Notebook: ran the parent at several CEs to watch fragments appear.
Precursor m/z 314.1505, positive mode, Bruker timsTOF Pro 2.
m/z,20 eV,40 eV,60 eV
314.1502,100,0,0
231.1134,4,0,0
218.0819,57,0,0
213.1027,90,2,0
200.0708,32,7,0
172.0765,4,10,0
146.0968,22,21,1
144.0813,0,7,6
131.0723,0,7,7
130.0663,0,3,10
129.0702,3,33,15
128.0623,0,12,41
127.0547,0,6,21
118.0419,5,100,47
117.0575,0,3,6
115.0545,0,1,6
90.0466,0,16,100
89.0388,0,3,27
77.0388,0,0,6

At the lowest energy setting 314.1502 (C17H20N3O3+) is the base peak; at the highest, 90.0466 (C7H6+) is.
1. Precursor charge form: [M+H]+
2. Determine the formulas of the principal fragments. 218.0819 C12H12NO3+; 213.1027 C13H13N2O+; 200.0708 C12H10NO2+; 146.0968 C10H12N+; 130.0663 C9H8N+; 90.0466 C7H6+; 89.0388 C7H5+
3. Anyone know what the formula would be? C17H19N3O3
4. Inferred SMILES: Cc1cc(C)n(Cc2ccc(C(=O)NC3(C(=O)O)CC3)cc2)n1
